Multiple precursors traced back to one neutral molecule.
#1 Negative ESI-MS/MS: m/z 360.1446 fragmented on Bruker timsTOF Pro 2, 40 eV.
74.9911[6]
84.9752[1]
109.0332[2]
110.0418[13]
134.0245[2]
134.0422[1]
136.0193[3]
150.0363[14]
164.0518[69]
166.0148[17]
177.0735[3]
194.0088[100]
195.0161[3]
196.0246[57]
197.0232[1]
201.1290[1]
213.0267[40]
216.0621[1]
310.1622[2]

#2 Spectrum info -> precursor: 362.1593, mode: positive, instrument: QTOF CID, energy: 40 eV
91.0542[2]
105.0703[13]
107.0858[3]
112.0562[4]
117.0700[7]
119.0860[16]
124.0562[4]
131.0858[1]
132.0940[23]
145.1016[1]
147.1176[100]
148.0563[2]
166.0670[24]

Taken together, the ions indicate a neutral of 361.1519 from 360.1446 as [M-H]-; 361.1520 from 362.1593 as [M+H]+.
Q: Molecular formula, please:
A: C20H24FNO2S
Q: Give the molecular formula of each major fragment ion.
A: from the [M+H]+ precursor, 166.0670 C9H9FNO+, 124.0562 C7H7FN+, 119.0860 C9H11+, 117.0700 C9H9+, 112.0562 C6H7FN+
Q: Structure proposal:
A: CC(C)(C)c1ccc(CS(=O)CCC(=O)Nc2ccc(F)cc2)cc1
